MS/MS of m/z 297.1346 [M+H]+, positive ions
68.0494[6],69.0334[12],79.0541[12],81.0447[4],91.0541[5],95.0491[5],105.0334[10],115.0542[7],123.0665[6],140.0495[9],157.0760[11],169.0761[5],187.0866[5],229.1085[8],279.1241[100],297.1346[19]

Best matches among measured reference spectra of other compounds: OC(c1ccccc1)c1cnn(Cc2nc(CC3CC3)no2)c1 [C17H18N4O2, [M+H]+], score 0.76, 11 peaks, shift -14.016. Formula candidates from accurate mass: C16H16N4O2 (0.0 ppm), C12H21FO7 (+0.6 ppm), C16H24OS2 (+1.6 ppm), C8H20N6O4S (+2.2 ppm); 15 CHNOPSFCl formulas within 5 ppm. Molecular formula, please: C16H16N4O2. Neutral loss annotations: H2O (water) to 279.1241. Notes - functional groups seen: alcohol, benzene ring, pyrazole. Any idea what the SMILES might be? OC(c1ccccc1)c1cnn(Cc2noc(C3CC3)n2)c1. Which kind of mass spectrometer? Orbitrap ID-X. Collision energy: merged NCE 15/20/60.
